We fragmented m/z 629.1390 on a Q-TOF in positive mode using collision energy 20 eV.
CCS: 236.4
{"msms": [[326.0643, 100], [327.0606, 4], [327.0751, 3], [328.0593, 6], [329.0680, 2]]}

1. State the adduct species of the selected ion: [2M+Na]+
2. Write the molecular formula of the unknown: C13H15F2NO3S
